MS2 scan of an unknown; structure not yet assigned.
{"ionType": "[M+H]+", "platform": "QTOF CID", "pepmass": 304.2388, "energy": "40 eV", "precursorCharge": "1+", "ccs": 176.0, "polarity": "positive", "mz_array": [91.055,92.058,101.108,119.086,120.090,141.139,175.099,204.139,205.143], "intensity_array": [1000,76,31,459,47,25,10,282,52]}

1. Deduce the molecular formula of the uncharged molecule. C18H29N3O
2. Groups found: amide; tertiary amine; benzene ring; piperazine
3. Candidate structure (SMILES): CCC(C(=O)NCC(C)N1CCN(C)CC1)c1ccccc1
